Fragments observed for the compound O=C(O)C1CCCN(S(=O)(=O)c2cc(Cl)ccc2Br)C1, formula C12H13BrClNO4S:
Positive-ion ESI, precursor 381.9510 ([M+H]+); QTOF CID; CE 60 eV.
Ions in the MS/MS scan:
{188.912, 100} C6H3BrCl+, {216.916, 42}, {216.924, 15}, {83.075, 12}
Collision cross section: 165.4
